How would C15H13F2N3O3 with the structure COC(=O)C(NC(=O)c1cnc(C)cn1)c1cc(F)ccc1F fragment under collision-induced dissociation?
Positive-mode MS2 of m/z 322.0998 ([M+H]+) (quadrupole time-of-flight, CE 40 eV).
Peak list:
93.046 999
95.061 389
109.046 29
111.056 30
121.041 206
123.056 33
127.036 79
142.047 102
148.051 58
157.047 402
214.078 28
217.058 24
219.074 52
234.084 34
242.074 28
262.080 158
CCS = 169.5
